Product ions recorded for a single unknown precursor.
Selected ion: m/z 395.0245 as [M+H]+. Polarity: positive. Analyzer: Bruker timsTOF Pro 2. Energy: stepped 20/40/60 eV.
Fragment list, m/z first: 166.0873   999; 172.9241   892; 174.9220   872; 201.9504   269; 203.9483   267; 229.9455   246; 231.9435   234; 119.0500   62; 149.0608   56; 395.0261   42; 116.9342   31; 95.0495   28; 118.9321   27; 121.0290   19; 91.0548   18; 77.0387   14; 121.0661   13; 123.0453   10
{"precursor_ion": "C16H16BrN2O5+", "formula": "C16H15BrN2O5", "rdbe": "10", "groups": "amide, benzene ring, furan, aryl bromide", "smiles": "O=C(CNC(=O)c1ccc(Br)o1)NCC1COc2ccccc2O1"}
